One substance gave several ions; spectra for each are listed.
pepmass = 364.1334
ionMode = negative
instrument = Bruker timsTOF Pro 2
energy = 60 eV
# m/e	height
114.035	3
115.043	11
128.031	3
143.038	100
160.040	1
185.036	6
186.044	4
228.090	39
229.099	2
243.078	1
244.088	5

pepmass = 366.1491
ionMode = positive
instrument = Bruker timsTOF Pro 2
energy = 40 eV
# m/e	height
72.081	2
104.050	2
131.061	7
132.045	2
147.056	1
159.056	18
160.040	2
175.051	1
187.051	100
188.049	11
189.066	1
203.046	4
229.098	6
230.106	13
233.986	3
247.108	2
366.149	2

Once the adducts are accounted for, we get 365.1407 from 364.1334 as [M-H]-; 365.1418 from 366.1491 as [M+H]+.
1. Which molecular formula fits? C17H23N3O4S
2. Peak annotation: from the [M-H]- precursor, 228.090 C13H12N2O2-; 186.044 C10H6N2O2-; 185.036 C10H5N2O2-; 115.043 C8H5N-
3. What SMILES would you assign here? c1c(O)nc2ccc(S(=O)(=O)N(CC)CC)cc2c1C(=O)NC(C)C
